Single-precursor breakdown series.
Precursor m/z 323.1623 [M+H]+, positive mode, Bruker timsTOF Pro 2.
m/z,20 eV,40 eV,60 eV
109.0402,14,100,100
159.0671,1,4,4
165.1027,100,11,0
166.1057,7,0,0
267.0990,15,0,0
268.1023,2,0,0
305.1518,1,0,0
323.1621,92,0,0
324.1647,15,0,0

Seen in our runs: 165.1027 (C9H13N2O+) tops the low-energy scan, 109.0402 (C5H5N2O+) tops the high-energy scan.
Fragments	267.0990 C13H11N6O+, 165.1027 C9H13N2O+, 109.0402 C5H5N2O+
Formula	C17H18N6O
Smiles	CCC(C)n1nc(C(=O)Nc2nc3cc(C#N)ccc3[nH]2)cc1C
